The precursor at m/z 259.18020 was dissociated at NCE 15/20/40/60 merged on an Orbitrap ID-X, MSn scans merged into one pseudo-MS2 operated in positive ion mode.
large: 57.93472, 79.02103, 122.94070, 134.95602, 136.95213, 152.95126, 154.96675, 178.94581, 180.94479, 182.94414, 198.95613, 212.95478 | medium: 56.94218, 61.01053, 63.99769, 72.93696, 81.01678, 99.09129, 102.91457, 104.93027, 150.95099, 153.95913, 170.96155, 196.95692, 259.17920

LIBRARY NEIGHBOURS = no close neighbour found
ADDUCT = [M+H-H2O]+
FORMULA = C16H24N2O2
FRAGMENTS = 99.09129 C5H11N2+
GROUPS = amide; alcohol; secondary amine; benzene ring
SMILES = CC(C)(C)c1ccc(C(=O)N2CCNCC(O)C2)cc1
